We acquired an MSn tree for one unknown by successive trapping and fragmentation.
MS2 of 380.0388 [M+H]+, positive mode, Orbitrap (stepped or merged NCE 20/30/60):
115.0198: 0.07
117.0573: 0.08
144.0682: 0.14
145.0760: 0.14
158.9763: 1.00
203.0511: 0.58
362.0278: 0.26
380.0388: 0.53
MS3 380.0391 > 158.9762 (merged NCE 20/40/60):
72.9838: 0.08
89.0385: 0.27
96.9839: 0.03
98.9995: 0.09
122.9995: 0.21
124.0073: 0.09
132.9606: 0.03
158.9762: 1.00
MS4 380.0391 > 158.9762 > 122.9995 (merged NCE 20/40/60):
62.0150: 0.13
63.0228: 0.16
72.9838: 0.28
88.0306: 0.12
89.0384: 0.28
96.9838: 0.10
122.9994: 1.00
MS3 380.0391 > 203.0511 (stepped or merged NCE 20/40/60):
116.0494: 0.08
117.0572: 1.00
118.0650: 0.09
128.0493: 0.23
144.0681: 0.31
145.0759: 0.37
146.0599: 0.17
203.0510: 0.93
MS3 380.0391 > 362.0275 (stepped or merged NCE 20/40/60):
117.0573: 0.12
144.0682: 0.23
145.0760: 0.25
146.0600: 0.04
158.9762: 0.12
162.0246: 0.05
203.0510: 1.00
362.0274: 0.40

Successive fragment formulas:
C17H16Cl2N3OS+ -(C10H11N3OS)-> C7H5Cl2+ -(ClH)-> C7H4Cl+
C17H16Cl2N3OS+ -(C7H7Cl2O)-> C10H9N3S+
C17H16Cl2N3OS+ -(H2O)-> C17H14Cl2N3S+
formula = C17H15Cl2N3OS
smiles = Cn1c(SCc2c(Cl)cccc2Cl)nnc1C(O)c1ccccc1
name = {5-[(2,6-dichlorobenzyl)sulfanyl]-4-methyl-4H-1,2,4-triazol-3-yl}(phenyl)methanol
